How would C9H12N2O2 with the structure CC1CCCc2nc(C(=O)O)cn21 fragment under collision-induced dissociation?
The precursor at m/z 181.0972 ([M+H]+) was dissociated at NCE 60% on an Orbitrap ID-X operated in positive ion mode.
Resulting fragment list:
80.037;58 <C4H4N2+> | 93.044;35 <C5H5N2+> | 121.039;42 <C6H5N2O+> | 121.076;100 <C7H9N2+> | 125.034;68 <C5H5N2O2+> | 139.050;98 <C6H7N2O2+> | 163.086;33 <C9H11N2O+> | 181.097;63 <C9H13N2O2+>
